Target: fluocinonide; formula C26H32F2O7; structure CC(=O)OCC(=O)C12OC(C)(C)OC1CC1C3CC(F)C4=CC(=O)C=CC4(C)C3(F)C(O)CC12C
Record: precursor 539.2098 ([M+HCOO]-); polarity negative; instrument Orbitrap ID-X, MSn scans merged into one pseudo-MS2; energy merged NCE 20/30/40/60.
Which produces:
44.998 178 CHO2-
59.013 46 C2H3O2-
130.042 21 C9H6O-
186.032 27
187.040 91
263.107 59
301.086 21
306.068 46
319.095 23
321.092 27
324.079 30
339.103 23
340.109 43
355.133 330
359.108 57
375.140 999
473.197 130 C26H30FO7-
539.209 221
